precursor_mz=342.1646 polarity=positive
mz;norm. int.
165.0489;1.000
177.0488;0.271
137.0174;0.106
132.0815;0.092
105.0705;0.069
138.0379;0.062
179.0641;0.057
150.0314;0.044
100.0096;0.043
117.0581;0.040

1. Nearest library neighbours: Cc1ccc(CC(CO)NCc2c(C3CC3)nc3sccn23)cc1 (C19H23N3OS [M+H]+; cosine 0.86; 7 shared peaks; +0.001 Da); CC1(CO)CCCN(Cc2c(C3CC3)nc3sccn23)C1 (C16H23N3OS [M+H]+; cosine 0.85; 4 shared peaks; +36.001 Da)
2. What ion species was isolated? [M+H]+
3. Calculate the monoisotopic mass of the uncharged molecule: 341.1562
4. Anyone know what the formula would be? C19H23N3OS
5. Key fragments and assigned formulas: 177.0488 C9H9N2S+, 165.0489 C8H9N2S+, 137.0174 C6H5N2S+
6. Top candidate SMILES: CCOC(CNCc1c(C2CC2)nc2sccn12)c1ccccc1
7. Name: ({6-cyclopropylimidazo[2,1-b][1,3]thiazol-5-yl}methyl)(2-ethoxy-2-phenylethyl)amine
8. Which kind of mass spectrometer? Bruker timsTOF Pro 2
9. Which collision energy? 40 eV
10. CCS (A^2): 183.2
